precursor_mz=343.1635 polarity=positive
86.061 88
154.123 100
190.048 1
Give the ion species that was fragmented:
[M+H]+
Candidate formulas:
C10H21F3N8S (+0.1 ppm), C12H19FN8O3 (-0.6 ppm), C17H21F3N2O2 (+2.1 ppm), C10H18F4N8O (+6.6 ppm), C13H17F3N8 (+9.9 ppm); 57 CHNOPSFCl formulas within 10 ppm
Anyone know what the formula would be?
C17H21F3N2O2
Determine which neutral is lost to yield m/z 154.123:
C8H6F3NO
Which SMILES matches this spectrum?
O=C(Nc1cccc(C(F)(F)F)c1)C1COCCN1C1CCCC1
MS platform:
Bruker timsTOF Pro 2
Collision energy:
40 eV
CCS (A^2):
181.9
